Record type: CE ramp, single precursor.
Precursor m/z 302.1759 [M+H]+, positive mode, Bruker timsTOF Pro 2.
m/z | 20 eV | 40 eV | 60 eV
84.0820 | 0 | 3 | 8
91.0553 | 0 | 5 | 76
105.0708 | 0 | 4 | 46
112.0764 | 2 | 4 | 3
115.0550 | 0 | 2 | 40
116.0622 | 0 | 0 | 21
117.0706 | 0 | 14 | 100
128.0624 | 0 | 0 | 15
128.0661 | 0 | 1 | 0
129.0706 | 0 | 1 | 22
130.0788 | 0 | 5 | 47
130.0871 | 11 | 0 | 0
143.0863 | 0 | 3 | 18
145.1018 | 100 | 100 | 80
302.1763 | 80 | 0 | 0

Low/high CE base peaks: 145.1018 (C11H13+) / 117.0706 (C9H9+).
Which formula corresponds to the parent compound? C18H23NO3. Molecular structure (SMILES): C1(C(=O)O)CCN(C(=O)C2(C)CCCc3ccccc32)CC1.
